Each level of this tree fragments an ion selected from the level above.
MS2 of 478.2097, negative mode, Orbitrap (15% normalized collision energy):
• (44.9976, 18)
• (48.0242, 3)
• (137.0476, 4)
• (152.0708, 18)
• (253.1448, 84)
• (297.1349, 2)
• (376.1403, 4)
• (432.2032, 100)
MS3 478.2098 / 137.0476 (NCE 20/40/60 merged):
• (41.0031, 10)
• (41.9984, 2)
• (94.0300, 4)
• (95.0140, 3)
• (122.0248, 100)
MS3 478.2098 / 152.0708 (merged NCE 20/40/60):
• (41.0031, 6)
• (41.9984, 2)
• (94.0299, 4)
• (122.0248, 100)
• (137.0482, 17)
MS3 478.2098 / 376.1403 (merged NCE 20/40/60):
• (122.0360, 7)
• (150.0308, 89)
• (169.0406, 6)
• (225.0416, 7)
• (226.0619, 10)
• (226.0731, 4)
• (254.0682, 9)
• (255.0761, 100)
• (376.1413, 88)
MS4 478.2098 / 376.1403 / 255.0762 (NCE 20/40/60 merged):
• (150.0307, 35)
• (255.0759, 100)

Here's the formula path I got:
C25H28N5O5-, minus C17H18N4O3 gives C8H10NO2-
C25H28N5O5-, minus C5H10O2 gives C20H18N5O3-
Question: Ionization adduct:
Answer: [M+HCOO]-
Question: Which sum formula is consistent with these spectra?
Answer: C24H27N5O3
Question: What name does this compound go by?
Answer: 3-(2,4-DIMETHOXYPHENYL)-1-{3-[6-(PIPERIDIN-1-YL)PYRIDAZIN-3-YL]PHENYL}UREA
Question: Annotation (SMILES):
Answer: c1(NC(=O)Nc2ccc(OC)cc2OC)cccc(-c2ccc(N3CCCCC3)nn2)c1
